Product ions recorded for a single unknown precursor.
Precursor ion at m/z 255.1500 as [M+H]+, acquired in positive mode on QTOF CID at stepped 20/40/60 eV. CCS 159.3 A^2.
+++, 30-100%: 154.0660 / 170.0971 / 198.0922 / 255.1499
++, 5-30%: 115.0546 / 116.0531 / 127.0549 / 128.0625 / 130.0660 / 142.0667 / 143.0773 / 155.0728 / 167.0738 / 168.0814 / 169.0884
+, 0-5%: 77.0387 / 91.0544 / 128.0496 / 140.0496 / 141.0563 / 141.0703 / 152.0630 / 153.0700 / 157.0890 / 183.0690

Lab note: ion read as [M+H]+, so M = 255.1500 - 1.0073 = 254.1427 Da.
Accurate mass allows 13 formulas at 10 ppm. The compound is C16H18N2O (+3.2 ppm, 9 rings plus double bonds).
With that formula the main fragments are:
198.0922 C13H12NO+, loss of C3H7N
170.0971 C12H12N+, loss of C4H7NO
169.0884 C12H11N+, loss of C4H8NO
168.0814 C12H10N+, loss of C4H9NO
167.0738 C12H9N+, loss of C4H10NO
155.0728 C11H9N+, loss of C5H10NO
154.0660 C11H8N+, loss of C5H11NO
142.0667 C10H8N+, loss of C6H11NO
127.0549 C10H7+, loss of C6H12N2O
The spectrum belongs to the C16H18N2O compound CCc1nc2ccccc2c(C)c1C(=O)NC1CC1.
